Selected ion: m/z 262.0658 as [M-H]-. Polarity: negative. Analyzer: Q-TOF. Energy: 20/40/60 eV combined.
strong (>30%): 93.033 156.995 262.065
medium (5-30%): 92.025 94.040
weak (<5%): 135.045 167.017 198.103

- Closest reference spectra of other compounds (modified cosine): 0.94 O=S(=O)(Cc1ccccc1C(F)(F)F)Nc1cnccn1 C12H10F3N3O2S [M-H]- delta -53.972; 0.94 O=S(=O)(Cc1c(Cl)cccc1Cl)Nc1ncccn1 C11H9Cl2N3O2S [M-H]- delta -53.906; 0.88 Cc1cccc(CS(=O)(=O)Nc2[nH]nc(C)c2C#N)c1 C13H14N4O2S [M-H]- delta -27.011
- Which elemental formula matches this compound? C12H13N3O2S
- Identify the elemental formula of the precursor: C12H12N3O2S-
- Fragment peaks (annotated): 156.995 C4H3N3O2S-; 94.040 C4H4N3-; 92.025 C4H2N3-
- What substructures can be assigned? sulfonamide; benzene ring
- Name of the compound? 1-(3-methylphenyl)-N-(pyrazin-2-yl)methanesulfonamide
- Elucidated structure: Cc1cccc(CS(=O)(=O)Nc2cnccn2)c1
